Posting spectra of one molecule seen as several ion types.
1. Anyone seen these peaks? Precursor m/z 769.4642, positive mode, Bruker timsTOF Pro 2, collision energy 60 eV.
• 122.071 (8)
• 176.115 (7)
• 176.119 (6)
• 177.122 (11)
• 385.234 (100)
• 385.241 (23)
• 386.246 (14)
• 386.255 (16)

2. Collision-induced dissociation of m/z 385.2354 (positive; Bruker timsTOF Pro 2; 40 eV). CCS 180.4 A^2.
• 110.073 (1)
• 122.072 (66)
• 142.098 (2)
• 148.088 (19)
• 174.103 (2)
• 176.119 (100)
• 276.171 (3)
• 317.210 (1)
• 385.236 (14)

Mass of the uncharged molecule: 384.2285 from 769.4642 as [2M+H]+; 384.2281 from 385.2354 as [M+H]+.
FORMULA: C20H28N6O2
FRAGMENTS: from the [M+H]+ precursor, 176.119 C10H14N3+, 148.088 C8H10N3+, 122.072 C6H8N3+
SMILES: C1CC(N2C(=O)NC3CN(C(=O)C4CC4)CCC32)CCN1c1nccc(C)n1
